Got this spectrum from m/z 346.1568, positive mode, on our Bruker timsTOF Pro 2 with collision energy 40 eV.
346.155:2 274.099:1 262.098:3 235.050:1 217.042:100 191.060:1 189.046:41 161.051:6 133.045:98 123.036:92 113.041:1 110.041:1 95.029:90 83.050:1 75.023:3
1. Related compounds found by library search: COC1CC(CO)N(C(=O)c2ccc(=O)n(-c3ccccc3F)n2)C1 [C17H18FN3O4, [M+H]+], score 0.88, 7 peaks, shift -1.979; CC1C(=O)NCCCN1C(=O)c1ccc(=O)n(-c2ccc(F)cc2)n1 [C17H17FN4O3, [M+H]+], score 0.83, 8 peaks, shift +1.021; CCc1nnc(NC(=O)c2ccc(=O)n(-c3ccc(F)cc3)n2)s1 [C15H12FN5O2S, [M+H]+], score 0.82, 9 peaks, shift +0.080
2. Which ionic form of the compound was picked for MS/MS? [M+H]+
3. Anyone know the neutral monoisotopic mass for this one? 345.1489
4. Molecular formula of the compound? C18H20FN3O3
5. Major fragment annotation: 217.042 C11H6FN2O2+; 189.046 C10H6FN2O+; 95.029 C6H4F+
6. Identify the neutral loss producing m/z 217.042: C7H15NO
7. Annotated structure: CCN(CC1CCOC1)C(=O)c1ccc(=O)n(-c2ccc(F)cc2)n1
